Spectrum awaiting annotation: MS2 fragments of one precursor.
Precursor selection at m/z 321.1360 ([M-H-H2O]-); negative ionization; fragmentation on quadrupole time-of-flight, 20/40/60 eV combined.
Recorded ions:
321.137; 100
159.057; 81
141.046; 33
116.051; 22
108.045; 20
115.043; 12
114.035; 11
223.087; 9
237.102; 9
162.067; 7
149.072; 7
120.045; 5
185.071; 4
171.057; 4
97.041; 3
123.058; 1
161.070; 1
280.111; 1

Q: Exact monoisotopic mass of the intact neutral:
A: 340.1535
Q: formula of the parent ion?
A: C18H17N4O2-
Q: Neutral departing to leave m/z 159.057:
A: C9H10N2O
Q: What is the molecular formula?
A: C18H20N4O3
Q: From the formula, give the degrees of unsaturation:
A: 11
Q: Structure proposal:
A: Cc1noc(CC2(O)CCCN(C(=O)c3cccc4cc[nH]c34)C2)n1
